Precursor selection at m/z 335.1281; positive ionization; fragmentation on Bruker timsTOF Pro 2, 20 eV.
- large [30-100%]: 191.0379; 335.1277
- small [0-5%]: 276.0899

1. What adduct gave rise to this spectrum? [M+H]+
2. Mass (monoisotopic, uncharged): 334.1197
3. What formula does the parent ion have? C16H20ClN4O2+
4. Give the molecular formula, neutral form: C16H19ClN4O2
5. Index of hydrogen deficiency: 9
6. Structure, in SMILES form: CNC(=O)C1CN(Cc2ccn(-c3ccc(Cl)cc3)n2)CCO1
